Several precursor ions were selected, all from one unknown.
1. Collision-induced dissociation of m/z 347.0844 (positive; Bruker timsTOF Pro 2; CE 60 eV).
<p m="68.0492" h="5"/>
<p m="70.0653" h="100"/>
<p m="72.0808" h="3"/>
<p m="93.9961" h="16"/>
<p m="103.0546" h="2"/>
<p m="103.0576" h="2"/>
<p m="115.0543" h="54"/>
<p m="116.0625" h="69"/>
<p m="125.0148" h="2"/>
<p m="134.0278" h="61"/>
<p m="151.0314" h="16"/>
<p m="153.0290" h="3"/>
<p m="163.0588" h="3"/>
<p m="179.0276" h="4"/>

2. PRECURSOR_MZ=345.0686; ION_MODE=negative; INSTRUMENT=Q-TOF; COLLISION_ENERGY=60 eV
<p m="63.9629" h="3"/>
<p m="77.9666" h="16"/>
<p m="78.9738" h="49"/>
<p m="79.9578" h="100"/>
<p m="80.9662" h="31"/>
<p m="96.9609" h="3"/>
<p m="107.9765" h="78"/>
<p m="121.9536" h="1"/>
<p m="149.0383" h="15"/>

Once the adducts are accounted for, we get 346.0771 from 347.0844 as [M+H]+; 346.0759 from 345.0686 as [M-H]-.
Formula: C14H19ClN2O4S
Fragments: from the [M-H]- precursor, 149.0383 C4H9N2O2S-; 79.9578 O3S-; 78.9738 HNO2S-; 77.9666 NO2S-; 63.9629 O2S-
Smiles: O=C(O)C(CNS(=O)(=O)N1CCCC1)Cc1cccc(Cl)c1
